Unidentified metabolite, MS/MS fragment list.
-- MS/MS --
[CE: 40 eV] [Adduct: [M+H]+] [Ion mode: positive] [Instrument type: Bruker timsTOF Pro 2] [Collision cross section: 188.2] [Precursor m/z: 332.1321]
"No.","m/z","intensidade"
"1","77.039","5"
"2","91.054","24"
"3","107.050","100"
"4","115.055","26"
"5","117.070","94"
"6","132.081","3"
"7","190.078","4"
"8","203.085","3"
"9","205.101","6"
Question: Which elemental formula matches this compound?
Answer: C18H21NO3S
Question: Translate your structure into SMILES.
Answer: c1cc(CNC2Cc3ccccc3C2)ccc1S(=O)(=O)CCO
